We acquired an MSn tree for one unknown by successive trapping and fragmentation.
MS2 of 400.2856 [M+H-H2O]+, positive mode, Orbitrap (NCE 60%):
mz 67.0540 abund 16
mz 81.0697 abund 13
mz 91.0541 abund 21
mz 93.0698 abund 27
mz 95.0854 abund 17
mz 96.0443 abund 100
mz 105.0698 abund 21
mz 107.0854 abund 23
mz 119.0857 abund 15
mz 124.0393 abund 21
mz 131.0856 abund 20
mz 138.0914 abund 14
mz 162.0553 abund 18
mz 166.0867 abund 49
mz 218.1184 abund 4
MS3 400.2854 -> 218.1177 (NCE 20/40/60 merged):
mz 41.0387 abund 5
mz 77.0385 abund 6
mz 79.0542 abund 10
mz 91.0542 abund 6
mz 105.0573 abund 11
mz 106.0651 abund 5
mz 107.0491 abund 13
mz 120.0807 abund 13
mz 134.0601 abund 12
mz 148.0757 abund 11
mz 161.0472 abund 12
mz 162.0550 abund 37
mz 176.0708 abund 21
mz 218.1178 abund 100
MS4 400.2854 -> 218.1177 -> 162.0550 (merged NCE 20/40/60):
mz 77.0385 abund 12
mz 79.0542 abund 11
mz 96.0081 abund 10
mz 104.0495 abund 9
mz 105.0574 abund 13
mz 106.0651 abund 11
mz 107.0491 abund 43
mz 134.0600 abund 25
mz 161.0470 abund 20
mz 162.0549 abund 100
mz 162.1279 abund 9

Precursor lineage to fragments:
C25H38NO3+ -(C12H22O)-> C13H16NO2+ -(C4H8)-> C9H8NO2+
Formula	C25H39NO4
Class	Isoindolines
Smiles	COC1CC(=O)C23C(=O)NC(CC(C)C)C2C(C)C(C)=CC3C=C(C)CCCC1O
